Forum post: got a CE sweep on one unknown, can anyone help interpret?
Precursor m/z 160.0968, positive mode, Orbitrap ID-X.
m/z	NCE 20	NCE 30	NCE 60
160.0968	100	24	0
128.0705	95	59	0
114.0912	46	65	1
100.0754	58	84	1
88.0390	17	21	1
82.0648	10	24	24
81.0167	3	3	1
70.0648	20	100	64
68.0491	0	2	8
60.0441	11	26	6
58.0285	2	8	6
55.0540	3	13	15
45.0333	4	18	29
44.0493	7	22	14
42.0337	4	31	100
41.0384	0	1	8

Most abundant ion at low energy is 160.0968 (C7H14NO3+); at high energy it is 42.0337 (C2H4N+).
1. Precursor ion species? [M+H]+
2. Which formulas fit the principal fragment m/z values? 128.0705 C6H10NO2+, 114.0912 C6H12NO+, 100.0754 C5H10NO+, 88.0390 C3H6NO2+, 82.0648 C5H8N+, 70.0648 C4H8N+, 60.0441 C2H6NO+, 55.0540 C4H7+
3. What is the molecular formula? C7H13NO3
4. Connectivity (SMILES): C1N(CC(=O)O)CC1(C)OC
